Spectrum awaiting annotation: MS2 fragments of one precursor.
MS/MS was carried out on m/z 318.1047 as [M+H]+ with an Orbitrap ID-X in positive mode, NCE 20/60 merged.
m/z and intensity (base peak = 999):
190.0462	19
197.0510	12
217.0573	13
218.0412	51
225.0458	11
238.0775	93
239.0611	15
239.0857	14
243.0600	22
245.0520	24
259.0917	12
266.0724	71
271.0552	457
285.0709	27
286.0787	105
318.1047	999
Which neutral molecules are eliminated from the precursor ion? CH4O (methanol) to 286.0787. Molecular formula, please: C16H13F2N3O2. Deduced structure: n1(C)cnc2c(F)c(Nc3ccccc3F)c(C(=O)OC)cc21.
